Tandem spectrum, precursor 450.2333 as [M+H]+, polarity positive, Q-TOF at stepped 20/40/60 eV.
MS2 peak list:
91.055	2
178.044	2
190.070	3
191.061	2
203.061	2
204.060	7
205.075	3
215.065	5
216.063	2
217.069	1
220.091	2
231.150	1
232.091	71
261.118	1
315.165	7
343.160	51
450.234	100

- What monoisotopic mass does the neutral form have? 449.2249
- Precursor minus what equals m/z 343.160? C7H9N
- Hallmark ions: 91.055 = benzyl/tropylium
- what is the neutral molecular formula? C25H31N5OS
- Give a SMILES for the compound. c12c(N)nc(CN3CCC(C(=O)NCc4ccccc4)CC3)nc1sc1c2CCCCC1
